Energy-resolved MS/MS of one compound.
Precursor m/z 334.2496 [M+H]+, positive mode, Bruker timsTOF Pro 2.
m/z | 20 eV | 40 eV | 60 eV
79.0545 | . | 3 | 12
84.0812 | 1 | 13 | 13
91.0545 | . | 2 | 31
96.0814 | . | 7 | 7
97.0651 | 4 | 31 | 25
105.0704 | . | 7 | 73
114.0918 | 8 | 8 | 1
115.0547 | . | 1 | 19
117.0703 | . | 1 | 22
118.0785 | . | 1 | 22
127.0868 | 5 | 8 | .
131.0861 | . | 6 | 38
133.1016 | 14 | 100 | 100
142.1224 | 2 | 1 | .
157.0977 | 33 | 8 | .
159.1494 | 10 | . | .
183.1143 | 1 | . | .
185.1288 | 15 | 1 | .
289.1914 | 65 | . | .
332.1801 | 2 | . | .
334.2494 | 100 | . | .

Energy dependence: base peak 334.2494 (C19H32N3O2+) at low CE -> 133.1016 (C10H13+) at high CE.
fragments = 289.1914 C17H25N2O2+; 185.1288 C9H17N2O2+; 157.0977 C7H13N2O2+; 133.1016 C10H13+; 131.0861 C10H11+; 118.0785 C9H10+; 117.0703 C9H9+; 115.0547 C9H7+
formula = C19H31N3O2
smiles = Cc1ccc(C)c(C(C)NC(=O)NCC2(N(C)C)CCOCC2)c1
